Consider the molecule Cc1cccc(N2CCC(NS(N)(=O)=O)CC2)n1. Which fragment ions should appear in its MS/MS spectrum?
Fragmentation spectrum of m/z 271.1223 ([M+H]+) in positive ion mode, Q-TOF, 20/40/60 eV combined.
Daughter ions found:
abundant [>30%]: m/z 271.1224, 254.0958, 192.1502, 175.1237, 162.1032, 121.0769, 92.0500
less abundant [5-30%]: m/z 173.1075, 147.0927, 135.0923, 134.0735, 133.0769, 108.0690, 65.0389
low abundance [<5%]: m/z 256.0945, 145.0770
CCS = 154.2
